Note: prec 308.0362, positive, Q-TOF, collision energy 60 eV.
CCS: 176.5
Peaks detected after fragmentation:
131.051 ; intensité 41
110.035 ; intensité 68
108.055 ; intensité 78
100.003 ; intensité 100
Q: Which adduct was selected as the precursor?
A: [M+H]+
Q: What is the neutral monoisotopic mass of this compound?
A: 307.0281
Q: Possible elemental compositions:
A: C12H10ClN5OS (-1.7 ppm), C11H14ClNO5S (+2.6 ppm), C14H11Cl2N3O (+3.3 ppm), C9H11Cl2F4N3 (+7.5 ppm), C11H11ClFNO6 (+9.9 ppm); 69 CHNOPSFCl formulas within 10 ppm
Q: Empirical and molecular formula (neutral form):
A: C11H14ClNO5S
Q: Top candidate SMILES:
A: COCC(NS(=O)(=O)c1ccc(Cl)c(C)c1)C(=O)O
